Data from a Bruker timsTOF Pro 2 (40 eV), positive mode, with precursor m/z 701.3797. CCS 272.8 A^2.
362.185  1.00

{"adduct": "[2M+Na]+", "neutral_mass": "339.1947", "formula": "C20H25N3O2", "precursor_ion": "C40H50N6NaO4+"}
